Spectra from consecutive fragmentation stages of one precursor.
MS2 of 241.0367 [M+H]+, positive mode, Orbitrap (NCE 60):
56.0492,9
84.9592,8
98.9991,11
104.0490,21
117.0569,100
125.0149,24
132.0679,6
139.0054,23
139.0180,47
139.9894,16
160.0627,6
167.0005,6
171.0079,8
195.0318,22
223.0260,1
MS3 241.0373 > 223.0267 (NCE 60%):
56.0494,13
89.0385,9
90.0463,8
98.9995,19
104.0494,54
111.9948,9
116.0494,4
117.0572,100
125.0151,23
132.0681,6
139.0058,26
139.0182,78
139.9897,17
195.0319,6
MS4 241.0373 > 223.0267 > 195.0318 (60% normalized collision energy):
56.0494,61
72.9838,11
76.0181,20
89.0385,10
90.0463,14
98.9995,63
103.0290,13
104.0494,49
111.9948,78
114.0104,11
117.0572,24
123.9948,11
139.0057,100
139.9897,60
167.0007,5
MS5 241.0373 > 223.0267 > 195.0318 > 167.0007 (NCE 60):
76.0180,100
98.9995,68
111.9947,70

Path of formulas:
C10H10ClN2O3+ -(H2O)-> C10H8ClN2O2+ -(CO)-> C9H8ClN2O+ -(C2H4)-> C7H4ClN2O+
1. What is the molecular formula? C10H9ClN2O3
2. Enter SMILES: O=C(O)c1cc(N2CCNC2=O)ccc1Cl
3. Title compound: 2-chloro-5-(2-oxoimidazolidin-1-yl)benzoic acid
